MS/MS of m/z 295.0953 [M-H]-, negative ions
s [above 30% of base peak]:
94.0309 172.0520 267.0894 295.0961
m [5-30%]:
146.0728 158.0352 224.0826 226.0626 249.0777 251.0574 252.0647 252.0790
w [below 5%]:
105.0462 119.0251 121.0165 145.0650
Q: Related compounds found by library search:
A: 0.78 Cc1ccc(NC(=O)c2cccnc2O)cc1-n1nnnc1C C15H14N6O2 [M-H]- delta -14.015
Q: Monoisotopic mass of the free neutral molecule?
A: 296.1022
Q: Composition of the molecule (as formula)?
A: C14H12N6O2
Q: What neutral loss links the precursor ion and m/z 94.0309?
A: C9H7N5O
Q: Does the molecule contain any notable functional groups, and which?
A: amide; benzene ring; pyridine
Q: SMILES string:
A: Cc1nnnn1-c1cccc(NC(=O)c2ccc(=O)[nH]c2)c1
Q: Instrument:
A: Bruker timsTOF Pro 2
Q: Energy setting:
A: 20 eV
Q: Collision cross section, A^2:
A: 169.9
